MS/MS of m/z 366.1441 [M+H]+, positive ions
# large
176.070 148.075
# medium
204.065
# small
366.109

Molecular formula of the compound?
C20H19N3O4
Annotated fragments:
176.070 C10H10NO2+; 148.075 C9H10NO+
Structure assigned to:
4-{[3-(2-ETHOXYPHENYL)-1,2,4-OXADIAZOL-5-YL]METHYL}-2-METHYL-3,4-DIHYDRO-2H-1,4-BENZOXAZIN-3-ONE
Inferred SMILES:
CCOc1ccccc1-c1noc(CN2C(=O)C(C)Oc3ccccc32)n1
Instrument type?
Orbitrap ID-X
Energy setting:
20% (normalized)
